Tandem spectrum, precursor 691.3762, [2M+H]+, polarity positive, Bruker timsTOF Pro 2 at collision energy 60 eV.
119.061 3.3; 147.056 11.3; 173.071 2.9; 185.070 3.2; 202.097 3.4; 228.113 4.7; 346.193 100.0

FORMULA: C22H23N3O
FRAGMENTS: 346.193 C22H24N3O+, 228.113 C13H14N3O+, 202.097 C11H12N3O+, 147.056 C8H7N2O+, 119.061 C7H7N2+
SMILES: Cc1ccccc1C1CC(N(C(=O)c2cnc3cc[nH]c3c2)C2CC2)C1
